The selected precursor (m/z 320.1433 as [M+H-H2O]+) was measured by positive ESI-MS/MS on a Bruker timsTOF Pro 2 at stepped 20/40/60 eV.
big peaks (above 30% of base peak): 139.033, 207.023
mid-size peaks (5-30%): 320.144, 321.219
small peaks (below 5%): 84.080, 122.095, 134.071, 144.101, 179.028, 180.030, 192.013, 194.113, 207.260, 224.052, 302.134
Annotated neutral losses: H2O (water) to 302.134. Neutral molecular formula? C16H23N3O3S. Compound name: N-(2-hydroxy-2,3-dimethylpentyl)-2,3-dimethyl-5-oxo-5H-[1,3]thiazolo[3,2-a]pyrimidine-6-carboxamide. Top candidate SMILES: CCC(C)C(C)(O)CNC(=O)c1cnc2sc(C)c(C)n2c1=O.
